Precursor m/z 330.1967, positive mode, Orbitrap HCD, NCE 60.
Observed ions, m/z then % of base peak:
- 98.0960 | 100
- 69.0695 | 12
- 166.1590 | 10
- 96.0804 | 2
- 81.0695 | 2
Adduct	[M+H]+
Formula	C19H24FN3O
Smiles	O=c1c2ccc(F)cc2ncn1CC1CCN(C2CCCC2)CC1
